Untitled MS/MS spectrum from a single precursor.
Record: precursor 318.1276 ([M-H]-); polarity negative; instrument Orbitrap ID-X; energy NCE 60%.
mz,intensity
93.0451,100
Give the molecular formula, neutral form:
C16H21N3O2S
Which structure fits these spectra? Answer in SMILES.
CC(C)(C)c1ccc(S(=O)(=O)N2CCc3nc[nH]c3C2)cc1
